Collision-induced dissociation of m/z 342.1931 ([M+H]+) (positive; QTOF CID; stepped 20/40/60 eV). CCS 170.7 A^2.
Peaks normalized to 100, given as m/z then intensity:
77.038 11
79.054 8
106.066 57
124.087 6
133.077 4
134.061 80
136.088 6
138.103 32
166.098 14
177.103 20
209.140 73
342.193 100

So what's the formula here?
C18H23N5O2
Can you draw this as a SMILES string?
Cc1ccc(CC(=O)N2CCOC(c3ccnc(N(C)C)n3)C2)cn1
